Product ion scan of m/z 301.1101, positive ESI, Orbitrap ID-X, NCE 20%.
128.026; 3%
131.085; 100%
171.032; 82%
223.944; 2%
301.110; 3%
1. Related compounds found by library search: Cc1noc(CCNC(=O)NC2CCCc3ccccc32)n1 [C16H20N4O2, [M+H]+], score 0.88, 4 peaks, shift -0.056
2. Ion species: [M+H]+
3. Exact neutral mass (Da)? 300.1029
4. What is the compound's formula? C17H17ClN2O
5. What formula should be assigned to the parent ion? C17H18ClN2O+
6. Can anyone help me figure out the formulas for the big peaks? 171.032 C7H8ClN2O+, 131.085 C10H11+
7. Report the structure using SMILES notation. O=C(Nc1ccc(Cl)cc1)NC1CCCc2ccccc21
